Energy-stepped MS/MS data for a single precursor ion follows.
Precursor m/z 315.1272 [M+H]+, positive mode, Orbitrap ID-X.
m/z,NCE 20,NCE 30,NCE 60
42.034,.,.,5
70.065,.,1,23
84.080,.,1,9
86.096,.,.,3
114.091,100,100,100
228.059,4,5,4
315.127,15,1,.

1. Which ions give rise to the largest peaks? 114.091 C6H12NO+; 70.065 C4H8N+
2. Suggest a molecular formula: C16H18N4OS
3. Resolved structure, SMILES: c1ccc2c(c1)ccc1nnc(SCCN3CCOCC3)n12
